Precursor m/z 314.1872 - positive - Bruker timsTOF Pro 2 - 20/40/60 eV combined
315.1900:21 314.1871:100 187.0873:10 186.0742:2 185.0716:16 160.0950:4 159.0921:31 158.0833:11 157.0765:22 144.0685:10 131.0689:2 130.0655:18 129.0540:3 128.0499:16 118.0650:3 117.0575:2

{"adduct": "[M+H]+", "candidate_formulas": "C15H24FN3O3 (-0.8 ppm), C9H25FN7O2P (+2.5 ppm), C18H23N3O2 (+2.9 ppm); 26 CHNOPSFCl formulas within 10 ppm", "formula": "C18H23N3O2", "fragments": "185.0716 C11H9N2O+; 159.0921 C10H11N2+; 157.0765 C10H9N2+; 130.0655 C9H8N+; 128.0499 C9H6N+", "smiles": "CNc1cc(C(=O)N2CCCC(COC)C2)c2ccccc2n1"}
